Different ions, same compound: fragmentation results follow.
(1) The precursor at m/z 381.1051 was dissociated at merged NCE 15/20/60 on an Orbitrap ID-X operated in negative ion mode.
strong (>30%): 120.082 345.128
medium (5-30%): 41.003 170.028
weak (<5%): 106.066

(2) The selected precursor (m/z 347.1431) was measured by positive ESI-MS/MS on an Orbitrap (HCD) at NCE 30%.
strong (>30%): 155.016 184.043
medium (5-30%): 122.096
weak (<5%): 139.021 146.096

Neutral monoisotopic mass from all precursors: 346.1357 from 381.1051 as [M+Cl]-; 346.1358 from 347.1431 as [M+H]+.
Empirical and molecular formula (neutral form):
C18H22N2O3S
Major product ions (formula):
from the [M+H]+ precursor, 184.043 C8H10NO2S+, 155.016 C7H7O2S+, 139.021 C7H7OS+, 122.096 C8H12N+
Please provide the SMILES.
Cc1ccc(S(=O)(=O)NCCC(=O)Nc2c(C)cccc2C)cc1
